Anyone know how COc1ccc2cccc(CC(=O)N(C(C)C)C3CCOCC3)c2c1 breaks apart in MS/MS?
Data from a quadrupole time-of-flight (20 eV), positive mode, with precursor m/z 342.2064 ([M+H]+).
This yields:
{"peaks": [[72.081, 3, "C4H10N+"], [102.092, 6, "C5H12NO+"], [144.139, 66, "C8H18NO+"], [171.081, 54, "C12H11O+"], [199.077, 7, "C13H11O2+"], [228.102, 8, "C14H14NO2+"], [258.150, 38, "C16H20NO2+"], [270.149, 22, "C17H20NO2+"], [300.160, 10, "C18H22NO3+"], [342.207, 100, "C21H28NO3+"]]}
Ion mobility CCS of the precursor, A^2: 183.2
